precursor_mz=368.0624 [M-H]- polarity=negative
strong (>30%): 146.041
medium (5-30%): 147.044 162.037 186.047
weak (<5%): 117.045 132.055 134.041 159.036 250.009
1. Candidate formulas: C17H12FN5O2S (+0.3 ppm), C20H11N5OS (+3.4 ppm), C12H7F4N9O (-3.5 ppm), C19H15NO5S (+7.0 ppm), C8H19F3N5O2PS2 (+7.3 ppm); 138 CHNOPSFCl formulas within 10 ppm
2. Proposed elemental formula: C17H12FN5O2S
3. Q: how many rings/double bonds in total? 14
4. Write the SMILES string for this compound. O=S(=O)(Nc1ncn(-c2ccccc2)n1)c1cnc2ccc(F)cc2c1
5. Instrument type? Bruker timsTOF Pro 2
6. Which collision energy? 60 eV
7. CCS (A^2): 194.4
